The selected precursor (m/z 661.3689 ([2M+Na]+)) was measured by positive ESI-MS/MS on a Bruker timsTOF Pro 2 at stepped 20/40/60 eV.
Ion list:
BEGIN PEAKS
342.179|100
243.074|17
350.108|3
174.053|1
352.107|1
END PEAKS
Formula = C17H25N3O3
Smiles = C(CNC(=O)N1CCCCC1C)Oc1cccc(NC(C)=O)c1
